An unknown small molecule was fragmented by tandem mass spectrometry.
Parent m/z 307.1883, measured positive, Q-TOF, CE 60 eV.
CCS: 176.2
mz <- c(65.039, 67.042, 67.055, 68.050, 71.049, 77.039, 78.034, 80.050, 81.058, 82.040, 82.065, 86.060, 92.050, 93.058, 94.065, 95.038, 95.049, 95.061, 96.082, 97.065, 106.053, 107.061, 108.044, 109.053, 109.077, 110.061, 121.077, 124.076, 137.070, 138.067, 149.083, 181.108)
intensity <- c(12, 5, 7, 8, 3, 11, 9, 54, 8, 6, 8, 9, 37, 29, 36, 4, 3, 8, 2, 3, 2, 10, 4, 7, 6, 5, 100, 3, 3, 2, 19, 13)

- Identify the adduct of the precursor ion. [M+H]+
- Anyone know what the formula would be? C14H22N6O2
- Inferred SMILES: COC1CN(Cc2nc(CC(C)C)no2)CC1c1c[nH]nn1
